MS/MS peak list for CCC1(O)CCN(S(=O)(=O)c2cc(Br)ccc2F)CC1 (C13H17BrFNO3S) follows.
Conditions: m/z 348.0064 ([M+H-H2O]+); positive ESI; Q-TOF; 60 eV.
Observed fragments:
94.021:40
96.080:10
111.102:8
172.941:100
200.949:32
CCS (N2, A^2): 162.3
